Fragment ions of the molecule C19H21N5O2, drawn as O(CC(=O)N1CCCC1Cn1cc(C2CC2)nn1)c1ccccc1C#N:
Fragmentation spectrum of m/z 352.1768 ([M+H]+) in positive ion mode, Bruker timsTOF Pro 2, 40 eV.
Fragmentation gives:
minor, up to 5%: m/z 68.0503 [C4H6N+]; 84.0812 [C5H10N+]; 96.0815 [C6H10N+]
moderate, 5 to 30%: m/z 82.0659 [C5H8N+]; 83.0737 [C5H9N+]; 97.0892 [C6H11N+]; 243.1132 [C14H15N2O2+]
major, over 30%: m/z 125.0839
CCS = 178.6
